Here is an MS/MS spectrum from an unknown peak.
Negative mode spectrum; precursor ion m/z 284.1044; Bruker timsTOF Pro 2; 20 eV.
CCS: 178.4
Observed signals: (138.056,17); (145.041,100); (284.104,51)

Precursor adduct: [M-H]-
MolecularFormula: C15H15N3O3
Identify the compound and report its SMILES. CCc1ccc(C(=O)NCc2ccc3[nH]c(=O)[nH]c3c2)o1
